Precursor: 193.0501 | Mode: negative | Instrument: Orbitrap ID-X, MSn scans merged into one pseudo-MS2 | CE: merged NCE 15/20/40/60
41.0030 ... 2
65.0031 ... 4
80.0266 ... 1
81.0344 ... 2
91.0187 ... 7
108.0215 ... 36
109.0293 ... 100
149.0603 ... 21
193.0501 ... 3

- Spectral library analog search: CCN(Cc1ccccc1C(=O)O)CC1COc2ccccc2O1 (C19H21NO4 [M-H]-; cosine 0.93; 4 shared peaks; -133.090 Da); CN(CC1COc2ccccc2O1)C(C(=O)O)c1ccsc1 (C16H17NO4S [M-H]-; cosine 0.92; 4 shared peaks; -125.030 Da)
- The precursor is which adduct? [M-H]-
- If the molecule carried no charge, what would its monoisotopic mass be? 194.0579
- Proposed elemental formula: C10H10O4
- SMILES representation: CC1Oc2ccccc2OC1C(=O)O
